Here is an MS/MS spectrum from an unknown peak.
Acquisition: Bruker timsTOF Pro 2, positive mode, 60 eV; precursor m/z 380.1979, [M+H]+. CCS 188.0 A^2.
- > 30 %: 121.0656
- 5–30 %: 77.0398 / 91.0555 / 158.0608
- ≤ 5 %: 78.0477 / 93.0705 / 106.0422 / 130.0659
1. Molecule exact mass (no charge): 379.1896
2. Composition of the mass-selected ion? C22H26N3O3+
3. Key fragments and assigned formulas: 158.0608 C10H8NO+; 121.0656 C8H9O+; 91.0555 C7H7+; 78.0477 C6H6+; 77.0398 C6H5+
4. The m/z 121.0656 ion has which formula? C8H9O+
5. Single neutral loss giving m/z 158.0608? C12H18N2O2
6. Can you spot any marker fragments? 121.0656 = methoxybenzyl, 91.0555 = benzyl/tropylium, 77.0398 = phenyl
7. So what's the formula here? C22H25N3O3
8. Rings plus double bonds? 12
9. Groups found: amide, lactam, methoxy, primary amine, benzene ring
10. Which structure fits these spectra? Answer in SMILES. COc1ccc(CN(C(=O)c2ccc3c(c2)CCC(N)C(=O)N3)C2CC2)cc1
